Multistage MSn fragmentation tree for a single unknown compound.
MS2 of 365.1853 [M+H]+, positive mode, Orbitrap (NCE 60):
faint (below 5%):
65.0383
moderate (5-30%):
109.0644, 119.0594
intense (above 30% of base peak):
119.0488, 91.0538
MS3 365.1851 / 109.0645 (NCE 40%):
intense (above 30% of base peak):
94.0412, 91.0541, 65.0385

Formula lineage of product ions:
C22H25N2O3+, minus C15H16N2O2 gives C7H9O+
Candidate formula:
C22H24N2O3
Identify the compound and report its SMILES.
c1(C(=O)N2CCC(NC(=O)C3Cc4ccccc4O3)CC2)ccc(C)cc1
